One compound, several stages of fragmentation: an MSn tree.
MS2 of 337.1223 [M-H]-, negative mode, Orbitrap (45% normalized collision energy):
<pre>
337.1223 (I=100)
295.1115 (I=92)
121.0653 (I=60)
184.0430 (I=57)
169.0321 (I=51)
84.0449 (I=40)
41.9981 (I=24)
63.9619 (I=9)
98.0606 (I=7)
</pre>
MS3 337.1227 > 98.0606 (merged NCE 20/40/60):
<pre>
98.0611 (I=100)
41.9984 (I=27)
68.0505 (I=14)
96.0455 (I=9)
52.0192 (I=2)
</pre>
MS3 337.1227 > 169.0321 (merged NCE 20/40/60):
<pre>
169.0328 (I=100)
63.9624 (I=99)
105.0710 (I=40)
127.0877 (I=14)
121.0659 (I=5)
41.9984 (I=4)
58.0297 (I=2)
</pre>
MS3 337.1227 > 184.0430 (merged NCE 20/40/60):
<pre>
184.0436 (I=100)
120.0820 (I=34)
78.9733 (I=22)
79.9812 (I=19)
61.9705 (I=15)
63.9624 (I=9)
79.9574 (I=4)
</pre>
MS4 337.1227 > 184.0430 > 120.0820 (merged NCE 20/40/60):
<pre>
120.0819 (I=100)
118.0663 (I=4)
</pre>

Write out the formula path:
C16H21N2O4S- -(C11H13NO3S)-> C5H8NO-
C16H21N2O4S- -(C8H12N2O2)-> C8H9O2S-
C16H21N2O4S- -(C8H11NO2)-> C8H10NO2S- -(O2S)-> C8H10N-
{"formula": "C16H22N2O4S", "smiles": "CC(=O)N1CCCC(C(=O)NS(=O)(=O)c2ccc(C)c(C)c2)C1"}
